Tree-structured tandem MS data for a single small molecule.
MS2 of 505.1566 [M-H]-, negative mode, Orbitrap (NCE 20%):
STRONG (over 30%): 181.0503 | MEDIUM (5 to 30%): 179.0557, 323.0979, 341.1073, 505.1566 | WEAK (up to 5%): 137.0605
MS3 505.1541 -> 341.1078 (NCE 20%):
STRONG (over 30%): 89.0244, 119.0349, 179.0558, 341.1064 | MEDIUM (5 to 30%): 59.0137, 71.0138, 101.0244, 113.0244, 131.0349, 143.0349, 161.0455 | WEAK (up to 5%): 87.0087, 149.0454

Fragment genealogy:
C21H29O14- -(C9H8O3)-> C12H21O11-
Formula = C21H30O14
Smiles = COc1cc(O)cc(C)c1C(=O)OC1C(CO)OC(OC2C(O)C(O)C(O)C(O)C2O)C(O)C1O
